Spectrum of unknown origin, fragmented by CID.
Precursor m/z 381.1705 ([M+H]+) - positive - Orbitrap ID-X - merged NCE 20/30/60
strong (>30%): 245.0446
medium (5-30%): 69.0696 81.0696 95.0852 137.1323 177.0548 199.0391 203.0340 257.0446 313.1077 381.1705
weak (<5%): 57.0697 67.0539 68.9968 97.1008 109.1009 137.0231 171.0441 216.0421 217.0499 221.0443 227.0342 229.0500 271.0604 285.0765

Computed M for [M+H]+: 381.1705 - 1.0073 = 380.1632
We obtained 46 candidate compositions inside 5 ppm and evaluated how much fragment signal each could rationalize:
C23H24O5 +2.2 ppm, 81%
C11H25ClN10OS +2.7 ppm, 73%
C21H26F2O2S +2.8 ppm, 81%
Tied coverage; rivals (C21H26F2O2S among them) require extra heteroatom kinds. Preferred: C23H24O5, +2.2 ppm, RDBE 12.
The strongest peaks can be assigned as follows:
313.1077 C18H17O5+, loss of isoprene (C5H8)
285.0765 C16H13O5+, loss of C7H12
257.0446 C14H9O5+, loss of C9H16
245.0446 C13H9O5+, loss of C10H16
227.0342 C13H7O4+, loss of C10H18O
199.0391 C12H7O3+, loss of C11H18O2
137.1323 C10H17+, loss of C13H8O5
81.0696 C6H9+, loss of C17H16O5
69.0696 C5H9+, loss of C18H16O5; prenyl cation
Suggested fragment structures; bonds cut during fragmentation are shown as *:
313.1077 *CC(C)=CCOc1ccc2oc3cc(O)cc(O)c3c(=O)c2c1
285.0765 *C(*)=CCOc1ccc2oc3cc(O)cc(O)c3c(=O)c2c1
257.0446 *COc1ccc2oc3cc(O)cc(O)c3c(=O)c2c1
245.0446 *Oc1ccc2oc3cc(O)cc(O)c3c(=O)c2c1
Into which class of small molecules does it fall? Organoheterocyclic compounds > Benzopyrans > 1-benzopyrans
The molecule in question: 7-[(2E)-3,7-dimethylocta-2,6-dienoxy]-1,3-dihydroxyxanthen-9-one (C23H24O5), SMILES Oc1cc(O)c2c(=O)c3cc(OCC=C(C)CCC=C(C)C)ccc3oc2c1.
